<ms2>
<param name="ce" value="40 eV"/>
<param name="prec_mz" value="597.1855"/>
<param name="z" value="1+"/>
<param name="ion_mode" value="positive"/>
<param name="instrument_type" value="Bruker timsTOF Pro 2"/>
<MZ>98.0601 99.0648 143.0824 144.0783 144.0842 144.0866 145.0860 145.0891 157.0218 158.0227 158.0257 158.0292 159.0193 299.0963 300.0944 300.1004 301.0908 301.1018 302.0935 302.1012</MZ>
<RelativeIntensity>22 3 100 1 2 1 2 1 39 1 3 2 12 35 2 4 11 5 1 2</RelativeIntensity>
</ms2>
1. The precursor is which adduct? [2M+H]+
2. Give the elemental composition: C14H16ClFN2O2
3. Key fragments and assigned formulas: 157.0218 C8H7ClF+, 143.0824 C6H11N2O2+, 98.0601 C5H8NO+
4. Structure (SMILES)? CC(NC(=O)C1CCCC(=O)N1)c1ccc(F)cc1Cl
